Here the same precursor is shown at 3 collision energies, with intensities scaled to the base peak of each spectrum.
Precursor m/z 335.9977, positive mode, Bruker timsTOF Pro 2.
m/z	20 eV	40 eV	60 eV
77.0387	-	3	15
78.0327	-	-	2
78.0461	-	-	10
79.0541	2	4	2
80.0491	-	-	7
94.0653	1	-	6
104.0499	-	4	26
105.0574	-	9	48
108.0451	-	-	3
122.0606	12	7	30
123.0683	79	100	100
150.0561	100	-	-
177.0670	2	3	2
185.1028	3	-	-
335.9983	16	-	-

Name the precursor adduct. [M+H]+
Fragmentation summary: 123.0683 C7H9NO+, 122.0606 C7H8NO+, 105.0574 C7H7N+, 104.0499 C7H6N+
Q: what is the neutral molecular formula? C13H10BrN3O3
What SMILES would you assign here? CCc1cc(-c2nc(-c3ccc(Br)o3)no2)cc(=O)[nH]1
